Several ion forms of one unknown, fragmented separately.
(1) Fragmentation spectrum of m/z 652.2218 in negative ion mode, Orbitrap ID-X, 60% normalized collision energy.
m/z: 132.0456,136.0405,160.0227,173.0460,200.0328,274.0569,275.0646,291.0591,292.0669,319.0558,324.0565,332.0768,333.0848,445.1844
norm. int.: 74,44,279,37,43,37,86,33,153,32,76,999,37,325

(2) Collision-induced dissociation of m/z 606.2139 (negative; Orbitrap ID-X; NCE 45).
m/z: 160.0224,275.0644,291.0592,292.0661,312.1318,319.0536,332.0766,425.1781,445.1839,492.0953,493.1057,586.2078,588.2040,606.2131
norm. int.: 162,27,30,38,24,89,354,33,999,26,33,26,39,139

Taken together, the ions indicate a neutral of 607.2236 from 652.2218 as [M+HCOO]-; 607.2212 from 606.2139 as [M-H]-.
formula	C32H32F3N5O2S
fragments	from the [M+HCOO]- precursor, 275.0646 C17H11N2S-, 200.0328 C9H5F3NO-, 132.0456 C8H6NO-
class	Benzene and substituted derivatives / Anilides
smiles	CCN1CCN(Cc2ccc(NC(=O)c3ccc(C)c(NC(=O)c4cncc(-c5cccs5)c4)c3)cc2C(F)(F)F)CC1
name	ALW-II-41-27
